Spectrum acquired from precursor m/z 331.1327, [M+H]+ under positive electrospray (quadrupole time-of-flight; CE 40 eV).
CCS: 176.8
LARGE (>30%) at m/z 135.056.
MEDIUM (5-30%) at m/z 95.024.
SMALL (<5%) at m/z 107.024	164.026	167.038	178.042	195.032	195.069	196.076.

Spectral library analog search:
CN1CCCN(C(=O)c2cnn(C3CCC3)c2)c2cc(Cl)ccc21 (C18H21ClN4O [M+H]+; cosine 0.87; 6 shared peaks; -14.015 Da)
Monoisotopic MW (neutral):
330.1247
Which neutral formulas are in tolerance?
C10H18F4N6S (+1.3 ppm), C17H19ClN4O (+2.1 ppm), C15H24ClN2O2P (-2.9 ppm), C15H23FN2OS2 (+5.6 ppm), C20H15FN4 (-8.0 ppm); 62 CHNOPSFCl formulas within 10 ppm
Formula:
C17H19ClN4O
MS2 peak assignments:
167.038 C8H8ClN2+, 135.056 C7H7N2O+, 95.024 C4H3N2O+
Canonical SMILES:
n1(C2CC2)cc(C(=O)N2CCCN(C)c3ccc(Cl)cc32)cn1
Identify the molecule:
7-chloro-5-(1-cyclopropyl-1H-pyrazole-4-carbonyl)-1-methyl-2,3,4,5-tetrahydro-1H-1,5-benzodiazepine
